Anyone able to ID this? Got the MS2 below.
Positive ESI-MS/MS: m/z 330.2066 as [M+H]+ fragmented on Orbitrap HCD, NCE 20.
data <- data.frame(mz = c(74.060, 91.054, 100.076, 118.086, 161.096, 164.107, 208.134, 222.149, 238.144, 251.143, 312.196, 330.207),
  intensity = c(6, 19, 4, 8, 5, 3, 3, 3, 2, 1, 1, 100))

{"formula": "C20H27NO3", "smiles": "c1(C)ccc(OCC(O)CN(CCO)Cc2ccccc2)c(C)c1"}
